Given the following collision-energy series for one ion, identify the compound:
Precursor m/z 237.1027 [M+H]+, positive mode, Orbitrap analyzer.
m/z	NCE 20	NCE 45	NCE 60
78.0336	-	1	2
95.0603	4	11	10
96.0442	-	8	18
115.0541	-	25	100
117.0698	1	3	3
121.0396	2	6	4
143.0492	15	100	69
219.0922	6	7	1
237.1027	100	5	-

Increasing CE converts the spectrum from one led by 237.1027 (C15H13N2O+) to one led by 115.0541 (C9H7+).
- Product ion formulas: 143.0492 C10H7O+, 115.0541 C9H7+, 95.0603 C5H7N2+
- Neutral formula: C15H12N2O
- Name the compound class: Organoheterocyclic compounds > Imidazopyridines > Imidazopyridinones
- Annotation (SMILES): N1=C2C=CC=CN2C2(Cc3ccccc3C2)C1=O
